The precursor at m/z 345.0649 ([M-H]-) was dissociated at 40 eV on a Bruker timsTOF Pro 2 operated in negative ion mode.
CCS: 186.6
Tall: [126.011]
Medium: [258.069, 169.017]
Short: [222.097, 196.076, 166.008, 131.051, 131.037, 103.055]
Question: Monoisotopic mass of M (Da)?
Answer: 346.0720
Question: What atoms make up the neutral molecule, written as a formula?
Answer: C17H15ClN2O4
Question: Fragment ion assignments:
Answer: 258.069 C15H13ClNO-, 169.017 C7H6ClN2O-, 131.051 C9H7O-, 126.011 C6H5ClN-, 103.055 C8H7-
Question: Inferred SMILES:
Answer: NC(=O)c1cc(NC(=O)CCc2ccc(C(=O)O)cc2)ccc1Cl
Question: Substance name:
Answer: 4-{2-[(3-carbamoyl-4-chlorophenyl)carbamoyl]ethyl}benzoic acid
